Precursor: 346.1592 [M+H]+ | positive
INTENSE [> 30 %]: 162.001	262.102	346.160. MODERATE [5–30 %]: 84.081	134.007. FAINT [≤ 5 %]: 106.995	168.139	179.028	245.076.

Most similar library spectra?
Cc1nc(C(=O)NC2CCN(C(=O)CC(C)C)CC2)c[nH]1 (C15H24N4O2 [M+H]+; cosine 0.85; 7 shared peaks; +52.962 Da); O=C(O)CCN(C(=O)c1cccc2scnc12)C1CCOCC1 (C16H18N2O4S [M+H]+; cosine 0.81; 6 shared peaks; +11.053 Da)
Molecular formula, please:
C18H23N3O2S
Formula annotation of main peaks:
262.102 C13H16N3OS+; 162.001 C8H4NOS+; 134.007 C7H4NS+
Resolved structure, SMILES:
C(=O)(NC1CCN(C(=O)CC(C)C)CC1)c1ccc2ncsc2c1
Which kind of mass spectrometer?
Bruker timsTOF Pro 2
Collision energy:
stepped 20/40/60 eV
Collision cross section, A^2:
189.5
